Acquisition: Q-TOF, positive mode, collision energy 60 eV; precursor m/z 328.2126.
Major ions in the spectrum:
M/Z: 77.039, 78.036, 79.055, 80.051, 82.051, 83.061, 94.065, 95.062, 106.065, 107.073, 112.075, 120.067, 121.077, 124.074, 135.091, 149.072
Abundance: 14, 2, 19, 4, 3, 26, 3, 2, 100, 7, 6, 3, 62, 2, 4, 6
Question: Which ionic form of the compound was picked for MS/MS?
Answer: [M+H]+
Question: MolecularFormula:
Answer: C18H25N5O
Question: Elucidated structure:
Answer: c1(CNCC2CC(=O)N(CC)C2c2nccn2C)cccnc1C
